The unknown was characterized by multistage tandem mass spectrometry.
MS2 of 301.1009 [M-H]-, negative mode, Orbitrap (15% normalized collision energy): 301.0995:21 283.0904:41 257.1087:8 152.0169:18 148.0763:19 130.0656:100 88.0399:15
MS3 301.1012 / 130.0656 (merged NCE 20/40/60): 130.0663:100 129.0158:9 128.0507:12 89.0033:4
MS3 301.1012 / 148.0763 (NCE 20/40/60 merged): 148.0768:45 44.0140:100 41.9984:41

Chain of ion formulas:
C16H17N2O2S-, minus C7H9NO2S gives C9H8N-
C16H17N2O2S-, minus C7H7NOS gives C9H10NO-
{"formula": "C16H18N2O2S", "smiles": "Cc1ccc(CNC(=O)NC2c3ccccc3CC2O)s1"}
